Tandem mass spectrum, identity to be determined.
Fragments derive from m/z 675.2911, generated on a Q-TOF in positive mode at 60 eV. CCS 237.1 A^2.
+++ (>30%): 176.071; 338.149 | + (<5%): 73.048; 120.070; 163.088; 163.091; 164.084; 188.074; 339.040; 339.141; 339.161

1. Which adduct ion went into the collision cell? [2M+H]+
2. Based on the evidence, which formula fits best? C19H19N3O3
3. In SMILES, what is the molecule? CC(NC(=O)C1CC1c1cccnc1)c1ccc2c(c1)NC(=O)CO2
